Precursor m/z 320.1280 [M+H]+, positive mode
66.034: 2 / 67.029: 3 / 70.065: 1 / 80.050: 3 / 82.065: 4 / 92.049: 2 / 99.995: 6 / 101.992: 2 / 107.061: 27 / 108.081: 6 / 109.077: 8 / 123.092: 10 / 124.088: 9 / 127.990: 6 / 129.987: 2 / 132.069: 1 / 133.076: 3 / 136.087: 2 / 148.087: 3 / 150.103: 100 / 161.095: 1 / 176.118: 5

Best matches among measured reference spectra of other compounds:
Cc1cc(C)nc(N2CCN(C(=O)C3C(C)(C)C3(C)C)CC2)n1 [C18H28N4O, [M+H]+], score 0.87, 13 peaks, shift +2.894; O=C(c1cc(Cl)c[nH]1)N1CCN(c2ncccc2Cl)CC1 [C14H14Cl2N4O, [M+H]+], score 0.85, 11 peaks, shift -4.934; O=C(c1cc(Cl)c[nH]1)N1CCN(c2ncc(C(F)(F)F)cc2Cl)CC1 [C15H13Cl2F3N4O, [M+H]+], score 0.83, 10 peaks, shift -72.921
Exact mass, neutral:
319.1200
Which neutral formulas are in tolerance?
C7H20Cl2FN9 (+1.4 ppm), C8H17F4N7S (+1.6 ppm), C15H18ClN5O (+2.3 ppm), C10H23F2N3O2S2 (+2.3 ppm), C11H22N5O2PS (-7.7 ppm); 49 CHNOPSFCl formulas within 10 ppm
Identify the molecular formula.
C15H18ClN5O
Give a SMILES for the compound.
Cc1cc(C)nc(N2CCN(C(=O)c3cc(Cl)c[nH]3)CC2)n1
MS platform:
Bruker timsTOF Pro 2
Collision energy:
60 eV
Collision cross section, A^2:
176.8
